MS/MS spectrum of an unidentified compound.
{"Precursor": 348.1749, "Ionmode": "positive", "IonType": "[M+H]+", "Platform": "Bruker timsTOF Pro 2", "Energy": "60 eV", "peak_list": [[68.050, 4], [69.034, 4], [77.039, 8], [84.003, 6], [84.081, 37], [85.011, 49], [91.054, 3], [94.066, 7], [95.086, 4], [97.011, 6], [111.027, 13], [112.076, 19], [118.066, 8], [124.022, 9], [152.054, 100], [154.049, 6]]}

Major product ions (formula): 152.054 C8H10NS+, 112.076 C6H10NO+, 84.081 C5H10N+
Which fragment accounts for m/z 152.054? C8H10NS+
What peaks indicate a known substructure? 84.081 = tetrahydropyridinium (piperidine type)
MolecularFormula: C18H25N3O2S
Sum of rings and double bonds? 8
Which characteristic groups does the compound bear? amide; piperidine; thiazole
Structure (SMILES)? C1CCN(C(=O)C2CC2)CC1C(=O)NC(C)c1csc(C2CC2)n1
